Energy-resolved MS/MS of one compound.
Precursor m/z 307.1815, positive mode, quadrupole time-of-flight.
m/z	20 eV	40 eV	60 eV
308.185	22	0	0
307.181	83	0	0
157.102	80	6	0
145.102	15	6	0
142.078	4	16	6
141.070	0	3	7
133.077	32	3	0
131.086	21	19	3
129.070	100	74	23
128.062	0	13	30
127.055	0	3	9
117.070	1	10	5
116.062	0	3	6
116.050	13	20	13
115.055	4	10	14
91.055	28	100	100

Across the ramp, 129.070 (C10H9+) is the base peak at the low end and 91.055 (C7H7+) at the high end.
Adduct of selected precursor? [M+H]+. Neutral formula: C20H22N2O. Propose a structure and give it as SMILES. N#Cc1ccc(CNCC2(c3ccccc3)CCOCC2)cc1.
